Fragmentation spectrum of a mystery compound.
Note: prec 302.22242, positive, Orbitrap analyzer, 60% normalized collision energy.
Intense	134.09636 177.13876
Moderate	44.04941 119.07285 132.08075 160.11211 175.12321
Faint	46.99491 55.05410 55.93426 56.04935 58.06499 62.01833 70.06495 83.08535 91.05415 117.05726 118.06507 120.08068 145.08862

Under [M+H]+, neutral M equals 302.22242 - 1.0073 = 301.2151 Da.
How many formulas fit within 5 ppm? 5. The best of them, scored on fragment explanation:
C8H25F2N9O +0.4 ppm, 71%
C18H27N3O -0.9 ppm, 97%
C11H24FN9 +4.2 ppm, 87%
C15H28FN3O2 -4.7 ppm, 8%
C18H27N3O accounts for the largest share of fragment intensity and is selected (-0.9 ppm, RDBE 7).
Reading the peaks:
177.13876 C11H17N2+, loss of C7H11NO
160.11211 C11H14N+, loss of C7H14N2O
134.09636 C9H12N+, loss of C9H16N2O
119.07285 C8H9N+, loss of C10H19N2O
44.04941 C2H6N+, loss of C16H22N2O
Candidate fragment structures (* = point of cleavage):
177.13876 *N1CCN(c2cccc(C)c2)CC1
160.11211 *CCN(CC*)c1cccc(C)c1
Compound: Cc1cccc(N2CCN(C(=O)NC3CCCCC3)CC2)c1; Formula: C18H27N3O
